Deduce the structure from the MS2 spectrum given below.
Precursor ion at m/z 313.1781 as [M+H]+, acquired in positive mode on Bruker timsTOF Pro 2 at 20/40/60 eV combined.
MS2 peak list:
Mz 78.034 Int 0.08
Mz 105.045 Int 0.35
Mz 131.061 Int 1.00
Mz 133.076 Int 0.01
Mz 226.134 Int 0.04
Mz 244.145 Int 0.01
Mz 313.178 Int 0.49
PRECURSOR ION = C16H21N6O+
FRAGMENTS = 226.134 C14H16N3+, 131.061 C8H7N2+, 105.045 C6H5N2+, 78.034 C5H4N+
FORMULA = C16H20N6O
GROUPS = alcohol; tertiary amine; pyridine; piperidine; imidazole
SMILES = C(n1ccnn1)C1(O)CCCN(Cc2cn3ccccc3n2)C1
